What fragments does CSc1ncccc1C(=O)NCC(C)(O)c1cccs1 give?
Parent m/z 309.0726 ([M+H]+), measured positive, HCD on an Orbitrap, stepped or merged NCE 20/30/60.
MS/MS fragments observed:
# >30%
96.0441 152.0163 [C7H6NOS+]
# 5-30%
80.0491 [C5H6N+] 124.0213 [C6H6NS+] 291.0622 [C14H15N2OS2+]
# <5%
78.0335 [C5H4N+] 97.0104 [C5H5S+] 309.0727 [C14H17N2O2S2+]
